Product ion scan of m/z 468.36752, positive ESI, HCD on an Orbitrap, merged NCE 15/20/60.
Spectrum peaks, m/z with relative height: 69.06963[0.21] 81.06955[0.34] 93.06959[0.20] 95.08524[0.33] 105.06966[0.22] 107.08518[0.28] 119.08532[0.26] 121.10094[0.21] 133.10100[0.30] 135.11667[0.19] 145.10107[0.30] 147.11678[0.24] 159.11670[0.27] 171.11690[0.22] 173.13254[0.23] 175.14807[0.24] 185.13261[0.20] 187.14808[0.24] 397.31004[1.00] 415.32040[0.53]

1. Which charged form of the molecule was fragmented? [M+NH4]+
2. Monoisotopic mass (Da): 450.3345
3. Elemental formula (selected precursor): C27H50NO5+
4. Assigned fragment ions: 415.32040 C27H43O3+, 397.31004 C27H41O2+, 133.10100 C10H13+, 95.08524 C7H11+, 81.06955 C6H9+
5. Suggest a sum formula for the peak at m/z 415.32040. C27H43O3+
6. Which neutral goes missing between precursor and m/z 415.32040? H7NO2
7. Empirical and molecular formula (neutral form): C27H46O5
8. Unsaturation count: 5
9. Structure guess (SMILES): C12(C)C(O)CC3C(C(O)C(CC)C4CC(O)CCC43C)C1CCC2C(C)CC(C)C(=O)O
